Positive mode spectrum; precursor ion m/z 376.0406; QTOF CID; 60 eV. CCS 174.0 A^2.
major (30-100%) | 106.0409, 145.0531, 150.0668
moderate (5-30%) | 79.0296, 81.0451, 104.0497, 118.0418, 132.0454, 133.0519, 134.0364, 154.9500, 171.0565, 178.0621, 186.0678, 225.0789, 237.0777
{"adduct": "[M+H]+", "formula": "C15H14BrN5O2", "smiles": "OCCn1cc(Nc2cc(Oc3ccccc3Br)ncn2)cn1"}
